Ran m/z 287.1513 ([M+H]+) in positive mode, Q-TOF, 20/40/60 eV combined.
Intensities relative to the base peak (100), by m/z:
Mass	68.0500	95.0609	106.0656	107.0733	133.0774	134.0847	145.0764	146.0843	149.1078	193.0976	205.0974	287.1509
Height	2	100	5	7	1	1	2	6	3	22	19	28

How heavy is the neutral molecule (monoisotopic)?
286.1430
Identify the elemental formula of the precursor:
C15H19N4O2+
Annotate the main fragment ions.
205.0974 C11H13N2O2+, 193.0976 C10H13N2O2+, 146.0843 C9H10N2+, 107.0733 C7H9N+, 95.0609 C5H7N2+
m/z 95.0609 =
C5H7N2+
Neutral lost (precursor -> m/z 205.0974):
C4H6N2
Proposed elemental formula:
C15H18N4O2
Sum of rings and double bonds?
9
What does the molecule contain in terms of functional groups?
aniline nitrogen, carbamate, benzene ring, pyrazole
Structural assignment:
Cc1c[nH]nc1CNc1cccc(N2CCOC2=O)c1C
